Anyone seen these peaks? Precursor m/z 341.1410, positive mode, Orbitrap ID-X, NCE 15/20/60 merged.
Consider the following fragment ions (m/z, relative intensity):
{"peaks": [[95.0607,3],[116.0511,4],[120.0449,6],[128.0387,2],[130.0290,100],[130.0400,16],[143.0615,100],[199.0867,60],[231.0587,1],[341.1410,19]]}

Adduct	[M+H]+
Precursor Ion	C18H18FN4O2+
Fragments	199.0867 C12H11N2O+; 143.0615 C6H8FN2O+; 130.0290 C8H4NO+; 120.0449 C7H6NO+; 95.0607 C5H7N2+
Formula	C18H17FN4O2
Rdbe	12
Groups	amide; nitrile; benzene ring; pyrrolidine; pyrimidine; aryl fluoride
Smiles	CCc1ncnc(OC2CCN(C(=O)c3cccc(C#N)c3)C2)c1F
